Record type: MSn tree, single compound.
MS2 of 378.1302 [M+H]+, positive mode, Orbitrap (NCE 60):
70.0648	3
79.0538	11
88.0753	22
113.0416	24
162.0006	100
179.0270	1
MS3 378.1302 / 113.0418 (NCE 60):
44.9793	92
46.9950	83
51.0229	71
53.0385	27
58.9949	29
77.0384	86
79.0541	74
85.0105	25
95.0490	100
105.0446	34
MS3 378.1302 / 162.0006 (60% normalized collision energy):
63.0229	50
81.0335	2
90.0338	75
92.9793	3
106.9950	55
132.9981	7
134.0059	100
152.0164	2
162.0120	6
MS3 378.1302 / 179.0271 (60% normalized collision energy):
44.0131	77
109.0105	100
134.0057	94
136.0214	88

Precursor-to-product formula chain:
C18H24N3O2S2+, minus C12H15N3O2S gives C6H9S+
C18H24N3O2S2+, minus C10H20N2OS gives C8H4NOS+
C18H24N3O2S2+, minus C10H17NOS gives C8H7N2OS+
formula	C18H23N3O2S2
smiles	O=C(NCC1(N2CCOCC2)CCSCC1)c1ccc2ncsc2c1
